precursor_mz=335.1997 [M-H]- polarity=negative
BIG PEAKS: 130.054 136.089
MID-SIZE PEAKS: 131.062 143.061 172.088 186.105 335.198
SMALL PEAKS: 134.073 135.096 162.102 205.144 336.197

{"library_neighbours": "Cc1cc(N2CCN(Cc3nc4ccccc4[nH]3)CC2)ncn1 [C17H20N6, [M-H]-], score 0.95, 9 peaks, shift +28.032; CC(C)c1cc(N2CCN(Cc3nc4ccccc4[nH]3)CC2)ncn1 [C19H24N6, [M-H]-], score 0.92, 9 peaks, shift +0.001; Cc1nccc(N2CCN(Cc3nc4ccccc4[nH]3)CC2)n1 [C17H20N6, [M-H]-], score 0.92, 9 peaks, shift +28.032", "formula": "C19H24N6", "smiles": "CCc1nc(C)cc(N2CCN(Cc3nc4ccccc4[nH]3)CC2)n1", "instrument": "Bruker timsTOF Pro 2", "collision_energy": "40 eV", "ccs": "195.2"}
